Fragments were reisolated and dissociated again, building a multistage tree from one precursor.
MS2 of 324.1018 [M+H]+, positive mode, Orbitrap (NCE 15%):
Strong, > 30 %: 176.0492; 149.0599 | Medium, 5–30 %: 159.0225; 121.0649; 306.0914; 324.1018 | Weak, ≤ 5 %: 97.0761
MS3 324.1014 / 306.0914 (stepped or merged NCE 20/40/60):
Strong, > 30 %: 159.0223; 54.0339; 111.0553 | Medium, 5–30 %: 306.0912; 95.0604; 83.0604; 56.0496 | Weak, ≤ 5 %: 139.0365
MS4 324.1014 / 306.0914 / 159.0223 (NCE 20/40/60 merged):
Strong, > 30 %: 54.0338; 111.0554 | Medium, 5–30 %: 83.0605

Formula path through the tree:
C14H18N3O4S+, minus H2O gives C14H16N3O3S+, minus C9H9NO gives C5H7N2O2S+
{"formula": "C14H17N3O4S", "smiles": "Cc1cnn(C)c1S(=O)(=O)NCc1ccccc1CC(=O)O"}
